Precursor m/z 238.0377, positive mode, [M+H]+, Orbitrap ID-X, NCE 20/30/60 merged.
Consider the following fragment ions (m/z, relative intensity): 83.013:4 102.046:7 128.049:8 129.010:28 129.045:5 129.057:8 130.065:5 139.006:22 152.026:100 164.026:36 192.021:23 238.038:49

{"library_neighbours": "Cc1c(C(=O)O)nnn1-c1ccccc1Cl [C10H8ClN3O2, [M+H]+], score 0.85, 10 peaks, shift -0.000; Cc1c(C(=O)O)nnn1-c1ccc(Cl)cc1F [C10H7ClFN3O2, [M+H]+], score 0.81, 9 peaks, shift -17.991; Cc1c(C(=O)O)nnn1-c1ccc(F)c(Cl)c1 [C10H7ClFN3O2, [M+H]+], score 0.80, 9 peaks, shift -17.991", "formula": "C10H8ClN3O2", "smiles": "Cc1c(C(=O)O)nnn1-c1cccc(Cl)c1", "name": "1-(3-chlorophenyl)-5-methyl-1H-1,2,3-triazole-4-carboxylic acid"}
